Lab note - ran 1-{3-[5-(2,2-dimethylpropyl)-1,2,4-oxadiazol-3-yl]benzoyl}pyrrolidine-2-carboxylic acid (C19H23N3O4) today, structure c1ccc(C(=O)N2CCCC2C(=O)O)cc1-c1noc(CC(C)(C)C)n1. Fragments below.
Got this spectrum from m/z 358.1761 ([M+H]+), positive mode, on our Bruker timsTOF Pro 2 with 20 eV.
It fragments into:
Dominant [>30%]: m/z 358.176 [C19H24N3O4+] 243.113 [C14H15N2O2+]
Intermediate [5-30%]: m/z 312.171 [C18H22N3O2+] 70.065 [C4H8N+]
Minor [<5%]: m/z 135.081
CCS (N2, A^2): 195.3
